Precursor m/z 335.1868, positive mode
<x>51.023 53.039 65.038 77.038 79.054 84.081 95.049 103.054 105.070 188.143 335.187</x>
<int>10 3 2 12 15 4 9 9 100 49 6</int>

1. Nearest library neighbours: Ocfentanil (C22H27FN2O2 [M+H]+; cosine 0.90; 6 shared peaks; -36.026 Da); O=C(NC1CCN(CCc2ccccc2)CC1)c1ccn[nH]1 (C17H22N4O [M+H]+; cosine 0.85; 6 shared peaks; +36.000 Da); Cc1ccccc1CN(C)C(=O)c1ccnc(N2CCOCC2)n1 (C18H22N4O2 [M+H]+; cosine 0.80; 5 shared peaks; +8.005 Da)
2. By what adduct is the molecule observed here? [M+H]+
3. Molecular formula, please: C20H22N4O
4. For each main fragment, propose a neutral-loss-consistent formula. 188.143 C13H18N+; 105.070 C8H9+; 79.054 C6H7+
5. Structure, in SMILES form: Cc1ccc(CN2CCCCC2c2nc(-c3ccncc3)no2)cc1
6. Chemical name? 4-(5-{1-[(4-METHYLPHENYL)METHYL]PIPERIDIN-2-YL}-1,2,4-OXADIAZOL-3-YL)PYRIDINE
7. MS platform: Orbitrap ID-X, MSn scans merged into one pseudo-MS2
8. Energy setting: merged NCE 15/20/40/60
